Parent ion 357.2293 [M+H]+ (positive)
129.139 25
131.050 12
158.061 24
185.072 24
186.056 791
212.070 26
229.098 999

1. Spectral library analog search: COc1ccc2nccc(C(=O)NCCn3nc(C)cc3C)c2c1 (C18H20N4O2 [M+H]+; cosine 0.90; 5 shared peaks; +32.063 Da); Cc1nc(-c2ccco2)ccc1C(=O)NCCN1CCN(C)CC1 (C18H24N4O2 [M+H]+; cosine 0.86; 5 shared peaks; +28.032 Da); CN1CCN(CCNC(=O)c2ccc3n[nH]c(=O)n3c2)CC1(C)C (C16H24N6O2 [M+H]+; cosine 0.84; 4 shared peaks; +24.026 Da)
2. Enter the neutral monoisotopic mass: 356.2212
3. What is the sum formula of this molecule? C20H28N4O2
4. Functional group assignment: amide; tertiary amine; benzene ring; pyridine; piperazine
5. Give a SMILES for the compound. CN1CCN(CCNC(=O)c2cn(C)c(=O)c3ccccc23)CC1(C)C
6. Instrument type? Bruker timsTOF Pro 2
7. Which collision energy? 40 eV
8. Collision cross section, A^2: 191.6
